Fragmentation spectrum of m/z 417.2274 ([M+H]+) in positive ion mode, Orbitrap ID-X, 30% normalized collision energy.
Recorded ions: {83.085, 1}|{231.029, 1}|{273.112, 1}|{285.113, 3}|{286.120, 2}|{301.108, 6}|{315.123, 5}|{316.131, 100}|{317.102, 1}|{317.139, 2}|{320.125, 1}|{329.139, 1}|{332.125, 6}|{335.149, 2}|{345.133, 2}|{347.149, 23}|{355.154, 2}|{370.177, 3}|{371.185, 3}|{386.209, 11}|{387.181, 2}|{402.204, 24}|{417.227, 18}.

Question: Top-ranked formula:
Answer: C24H32O6
Question: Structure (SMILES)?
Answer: COc1cc2c(c(OC)c1OC)-c1c(cc(OC)c(OC)c1OC)CC(C)C(C)C2
Question: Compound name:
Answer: schisandrin A
